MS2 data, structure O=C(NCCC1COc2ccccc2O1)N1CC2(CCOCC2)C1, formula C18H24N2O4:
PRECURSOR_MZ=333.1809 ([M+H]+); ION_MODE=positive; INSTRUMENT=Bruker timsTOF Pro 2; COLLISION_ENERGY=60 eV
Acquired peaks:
{77.039, 501} C6H5+; {78.034, 58} C5H4N+; {79.055, 1000} C6H7+; {80.050, 134} C5H6N+; {81.034, 107} C5H5O+; {81.070, 619} C6H9+; {82.029, 70} C4H4NO+; {82.065, 103} C5H8N+; {83.050, 101} C5H7O+; {91.055, 238} C7H7+; {93.071, 149} C7H9+; {94.066, 59} C6H8N+; {96.044, 117} C5H6NO+; {107.049, 169} C7H7O+; {109.029, 97} C6H5O2+; {113.073, 49} C5H9N2O+; {121.029, 220} C7H5O2+; {124.075, 46} C7H10NO+; {135.045, 290} C8H7O2+; {154.087, 66} C8H12NO2+
Collision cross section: 183.6
